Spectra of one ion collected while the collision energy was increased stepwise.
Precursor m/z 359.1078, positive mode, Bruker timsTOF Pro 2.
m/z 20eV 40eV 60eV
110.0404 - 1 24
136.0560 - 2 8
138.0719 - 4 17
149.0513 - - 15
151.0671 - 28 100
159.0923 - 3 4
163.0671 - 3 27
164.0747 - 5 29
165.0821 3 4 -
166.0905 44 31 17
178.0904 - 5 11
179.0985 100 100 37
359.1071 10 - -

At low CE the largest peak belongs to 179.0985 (C10H12FN2+); by high CE, 151.0671 (C8H8FN2+) is largest.
- What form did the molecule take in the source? [M+H]+
- For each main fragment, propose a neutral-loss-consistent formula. 179.0985 C10H12FN2+, 178.0904 C10H11FN2+, 166.0905 C9H11FN2+, 164.0747 C9H9FN2+, 163.0671 C9H8FN2+, 151.0671 C8H8FN2+, 149.0513 C8H6FN2+, 138.0719 C8H9FN+
- Best-fit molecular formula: C18H16ClFN4O
- Inferred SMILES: CN1CCN(Cc2nnc(-c3ccccc3Cl)o2)c2ccc(F)cc21
- Which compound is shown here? 1-{[5-(2-chlorophenyl)-1,3,4-oxadiazol-2-yl]methyl}-6-fluoro-4-methyl-1,2,3,4-tetrahydroquinoxaline
